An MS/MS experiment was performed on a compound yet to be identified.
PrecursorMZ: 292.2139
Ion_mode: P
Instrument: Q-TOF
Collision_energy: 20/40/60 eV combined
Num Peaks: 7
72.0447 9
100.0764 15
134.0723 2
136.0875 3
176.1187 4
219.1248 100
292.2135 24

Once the [M+H]+ adduct is accounted for, M = 292.2139 - 1.0073 = 291.2066 Da.
Even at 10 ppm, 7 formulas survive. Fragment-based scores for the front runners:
C12H26FN5O2 -1.5 ppm, 95%
C15H25N5O +2.4 ppm, 100%
C13H30N3O2P -3.2 ppm, 95%
Of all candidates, C15H25N5O explains the product ions best (+2.4 ppm, RDBE 6).
Key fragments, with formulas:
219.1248 C11H15N4O+, loss of diethylamine (C4H11N)
176.1187 C10H14N3+, loss of C5H12N2O
100.0764 C5H10NO+, loss of C10H16N4
72.0447 C3H6NO+, loss of C12H20N4
Portions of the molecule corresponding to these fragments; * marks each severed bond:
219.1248 *C(=O)N1CCCC(c2nncn2C2CC2)C1
176.1187 *CCCC(C*)c1nncn1C1CC1
100.0764 *C(=O)N(CC)CC
The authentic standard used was 3-(4-cyclopropyl-4H-1,2,4-triazol-3-yl)-N,N-diethylpiperidine-1-carboxamide, C15H25N5O, SMILES C(=O)(N(CC)CC)N1CCCC(c2nncn2C2CC2)C1.
